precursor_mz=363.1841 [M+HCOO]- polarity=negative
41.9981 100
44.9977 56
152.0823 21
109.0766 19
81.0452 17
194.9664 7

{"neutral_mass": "318.1856", "candidate_formulas": "C9H25ClF2N8 (+0.1 ppm), C17H23FN4O (+1.0 ppm), C17H31FS2 (+2.4 ppm), C20H22N4 (+4.6 ppm), C16H28ClFN2O (-4.8 ppm); 9 CHNOPSFCl formulas within 5 ppm", "formula": "C17H23FN4O", "rdbe": "8", "groups": "amide; tertiary amine; benzene ring; pyrazole; aryl fluoride", "smiles": "CCCc1cc(C(=O)NCC(c2cccc(F)c2)N(C)C)n[nH]1", "instrument": "Orbitrap ID-X", "collision_energy": "NCE 60"}
